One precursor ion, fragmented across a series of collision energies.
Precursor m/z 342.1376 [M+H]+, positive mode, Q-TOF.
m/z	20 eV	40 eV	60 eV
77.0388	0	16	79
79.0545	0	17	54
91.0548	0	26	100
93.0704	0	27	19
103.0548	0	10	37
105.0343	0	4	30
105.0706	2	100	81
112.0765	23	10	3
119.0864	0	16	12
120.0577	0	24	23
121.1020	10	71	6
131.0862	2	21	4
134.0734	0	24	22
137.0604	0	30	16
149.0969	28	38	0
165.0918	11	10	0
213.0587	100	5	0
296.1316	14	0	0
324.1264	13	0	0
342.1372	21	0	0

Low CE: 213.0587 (C10H13O3S+) most intense. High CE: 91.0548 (C7H7+) most intense.
Q: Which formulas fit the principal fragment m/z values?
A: 324.1264 C16H22NO4S+; 296.1316 C15H22NO3S+; 213.0587 C10H13O3S+; 149.0969 C10H13O+; 134.0734 C9H10O+; 131.0862 C10H11+; 121.1020 C9H13+; 120.0577 C8H8O+
Q: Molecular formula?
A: C16H23NO5S
Q: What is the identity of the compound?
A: 1-(4-ethoxy-2,3-dimethylbenzenesulfonyl)piperidine-4-carboxylic acid
Q: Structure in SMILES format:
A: CCOc1ccc(S(=O)(=O)N2CCC(C(=O)O)CC2)c(C)c1C
